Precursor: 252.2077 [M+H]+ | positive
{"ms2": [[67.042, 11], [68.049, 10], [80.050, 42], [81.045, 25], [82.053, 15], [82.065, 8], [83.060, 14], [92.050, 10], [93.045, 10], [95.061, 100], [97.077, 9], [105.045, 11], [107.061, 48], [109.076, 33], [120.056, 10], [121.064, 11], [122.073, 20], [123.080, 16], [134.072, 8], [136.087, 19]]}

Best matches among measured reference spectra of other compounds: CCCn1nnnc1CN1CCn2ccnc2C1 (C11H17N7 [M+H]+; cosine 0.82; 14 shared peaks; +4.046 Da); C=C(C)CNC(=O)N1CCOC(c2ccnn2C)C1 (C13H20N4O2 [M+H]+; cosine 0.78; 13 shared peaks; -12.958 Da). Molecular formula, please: C14H25N3O. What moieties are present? tertiary amine, morpholine, pyrazole. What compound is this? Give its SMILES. c1c(C2CN(CCC(C)(C)C)CCO2)cnn1C. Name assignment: 4-(3,3-dimethylbutyl)-2-(1-methyl-1H-pyrazol-4-yl)morpholine. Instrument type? Bruker timsTOF Pro 2. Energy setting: 60 eV. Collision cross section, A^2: 167.6.
